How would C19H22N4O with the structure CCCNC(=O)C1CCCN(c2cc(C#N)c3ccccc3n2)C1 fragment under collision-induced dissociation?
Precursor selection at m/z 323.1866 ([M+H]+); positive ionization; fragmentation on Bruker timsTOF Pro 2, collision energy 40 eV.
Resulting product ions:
{94.066, 47} (C6H8N+)
{154.124, 21} (C9H16NO+)
{171.056, 73}
{182.072, 35} (C11H8N3+)
{208.088, 54} (C13H10N3+)
{236.119, 100} (C15H14N3+)
{246.103, 44} (C16H12N3+)
{264.114, 70} (C16H14N3O+)
Ion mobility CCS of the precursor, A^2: 180.5
